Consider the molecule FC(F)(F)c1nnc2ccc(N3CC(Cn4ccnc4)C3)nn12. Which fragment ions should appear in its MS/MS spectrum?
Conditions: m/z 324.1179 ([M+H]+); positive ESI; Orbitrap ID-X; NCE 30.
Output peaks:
m/z | Relative | ion
:-: | :-: | :-:
109.0759 | 25.7 | C6H9N2+
196.0429 | 22.9 | C7H4F2N5+
236.0743 | 7.4 | C10H8F2N5+
256.0804 | 8.6 | C10H9F3N5+
284.1057 | 7.3 | C13H11FN7+
304.1118 | 100.0 | C13H12F2N7+
324.1179 | 37.0 | C13H13F3N7+
